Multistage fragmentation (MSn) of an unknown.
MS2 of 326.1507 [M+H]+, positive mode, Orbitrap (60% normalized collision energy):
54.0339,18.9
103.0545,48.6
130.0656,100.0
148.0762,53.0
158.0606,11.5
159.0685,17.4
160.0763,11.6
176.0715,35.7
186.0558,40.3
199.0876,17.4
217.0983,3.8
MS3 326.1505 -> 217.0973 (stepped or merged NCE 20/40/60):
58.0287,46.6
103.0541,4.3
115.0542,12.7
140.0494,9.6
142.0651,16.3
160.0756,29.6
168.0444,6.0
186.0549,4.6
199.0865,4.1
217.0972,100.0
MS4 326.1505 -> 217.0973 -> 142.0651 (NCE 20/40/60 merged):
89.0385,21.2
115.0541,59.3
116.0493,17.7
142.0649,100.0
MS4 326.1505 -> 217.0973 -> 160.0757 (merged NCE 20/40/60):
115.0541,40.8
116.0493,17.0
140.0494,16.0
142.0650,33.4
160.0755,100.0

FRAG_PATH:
C18H20N3O3+ -(C6H7NO)-> C12H13N2O2+ -(C2H5NO2)-> C10H8N+
C18H20N3O3+ -(C6H7NO)-> C12H13N2O2+ -(C2H3NO)-> C10H10NO+
FORMULA: C18H19N3O3
SMILES: CCc1nocc1CN(C)C(=O)c1ccc2c(C)cc(=O)[nH]c2c1
